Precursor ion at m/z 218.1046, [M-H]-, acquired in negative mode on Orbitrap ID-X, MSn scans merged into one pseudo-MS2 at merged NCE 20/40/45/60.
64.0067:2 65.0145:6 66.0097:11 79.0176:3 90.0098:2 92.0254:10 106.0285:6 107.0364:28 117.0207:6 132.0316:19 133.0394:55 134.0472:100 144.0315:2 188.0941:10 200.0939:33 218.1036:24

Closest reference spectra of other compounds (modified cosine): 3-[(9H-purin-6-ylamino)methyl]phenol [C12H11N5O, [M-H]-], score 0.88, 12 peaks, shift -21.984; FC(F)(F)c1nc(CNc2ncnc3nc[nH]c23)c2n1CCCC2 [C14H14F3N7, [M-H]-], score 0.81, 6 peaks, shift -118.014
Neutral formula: C10H13N5O
Q: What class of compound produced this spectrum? Imidazopyrimidines
Biosynthesis-based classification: Alkaloids; Pseudoalkaloids
What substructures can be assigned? alcohol; imidazole; pyrimidine
Structural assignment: c12ncnc(NCC=C(C)CO)c1[nH]cn2
Putative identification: trans-Zeatin
Organisms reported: Zea mays, Solanum lycopersicum, Arabidopsis thaliana, among others
